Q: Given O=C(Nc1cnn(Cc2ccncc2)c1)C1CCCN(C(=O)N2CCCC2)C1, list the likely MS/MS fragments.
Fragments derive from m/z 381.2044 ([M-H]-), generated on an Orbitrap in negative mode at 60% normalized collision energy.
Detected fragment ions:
41.998(28) "CNO-"
81.033(69) "C3H3N3-"
108.020(999) "C4H2N3O-"
139.087(66)
